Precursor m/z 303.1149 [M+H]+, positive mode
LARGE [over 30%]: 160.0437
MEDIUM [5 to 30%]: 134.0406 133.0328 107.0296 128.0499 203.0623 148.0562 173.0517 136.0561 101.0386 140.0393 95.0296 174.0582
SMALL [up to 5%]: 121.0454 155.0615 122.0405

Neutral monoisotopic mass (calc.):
302.1067
Predicted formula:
C16H15FN2O3
Precursor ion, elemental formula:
C16H16FN2O3+
Annotation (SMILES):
Cc1cc(=O)c(C(=O)OCC2CC2)nn1-c1ccccc1F
Title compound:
cyclopropylmethyl 1-(2-fluorophenyl)-6-methyl-4-oxo-1,4-dihydropyridazine-3-carboxylate
Which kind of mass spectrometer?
Bruker timsTOF Pro 2
Collision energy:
60 eV
Collision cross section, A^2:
166.9
